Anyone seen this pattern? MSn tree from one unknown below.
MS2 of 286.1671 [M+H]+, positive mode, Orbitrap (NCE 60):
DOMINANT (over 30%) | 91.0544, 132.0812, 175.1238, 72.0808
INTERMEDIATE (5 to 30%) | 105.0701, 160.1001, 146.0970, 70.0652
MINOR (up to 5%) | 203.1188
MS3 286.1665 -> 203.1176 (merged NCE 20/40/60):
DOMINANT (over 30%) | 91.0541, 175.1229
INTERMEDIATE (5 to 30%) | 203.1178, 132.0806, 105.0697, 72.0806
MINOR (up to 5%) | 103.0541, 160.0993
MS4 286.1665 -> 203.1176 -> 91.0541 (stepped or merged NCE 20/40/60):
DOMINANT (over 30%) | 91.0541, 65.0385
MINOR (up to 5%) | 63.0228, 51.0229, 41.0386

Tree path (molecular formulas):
C15H20N5O+ -(C3H5N3)-> C12H15N2O+ -(C5H8N2O)-> C7H7+
- Formula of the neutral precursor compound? C15H19N5O
- SMILES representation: Cn1ncnc1CN1CCN(Cc2ccccc2)C(=O)C1
